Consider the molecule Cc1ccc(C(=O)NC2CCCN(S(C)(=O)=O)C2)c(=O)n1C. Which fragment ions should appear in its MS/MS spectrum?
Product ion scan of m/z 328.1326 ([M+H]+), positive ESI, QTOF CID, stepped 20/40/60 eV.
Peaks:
small peaks, 0-5%: 84.0812, 94.0652, 120.0450, 149.0711
mid-size peaks, 5-30%: 92.0497, 162.0588
big peaks, 30-100%: 150.0556, 328.1329
